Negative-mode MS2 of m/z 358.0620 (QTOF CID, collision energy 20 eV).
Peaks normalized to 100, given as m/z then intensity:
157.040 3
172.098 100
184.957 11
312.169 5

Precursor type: [M-H]-
Monoisotopic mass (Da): 359.0691
Formula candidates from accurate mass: C16H19Cl2NO4 (+0.5 ppm), C23H9N3O2 (-0.6 ppm), C12H20ClFNO6P (-2.2 ppm), C17H14ClN3O4 (+5.5 ppm), C22H14ClNO2 (-5.7 ppm); 119 CHNOPSFCl formulas within 10 ppm
Which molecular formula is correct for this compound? C16H19Cl2NO4
Give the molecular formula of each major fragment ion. 184.957 C8H3Cl2O-, 172.098 C8H14NO3-
Can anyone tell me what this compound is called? 3-[2-(2,4-dichlorophenyl)-N-(oxan-4-yl)acetamido]propanoic acid
Canonical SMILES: O=C(O)CCN(C(=O)Cc1ccc(Cl)cc1Cl)C1CCOCC1
